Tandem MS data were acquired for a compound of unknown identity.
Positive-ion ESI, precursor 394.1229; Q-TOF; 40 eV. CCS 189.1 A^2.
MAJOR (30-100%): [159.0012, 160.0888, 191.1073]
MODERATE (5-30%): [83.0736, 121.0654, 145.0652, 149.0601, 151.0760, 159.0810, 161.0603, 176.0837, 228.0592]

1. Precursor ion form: [M+H]+
2. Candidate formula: C20H21ClFNO4
3. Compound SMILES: COc1ccc(C2CCCN2C(=O)COc2ccc(F)cc2Cl)cc1OC
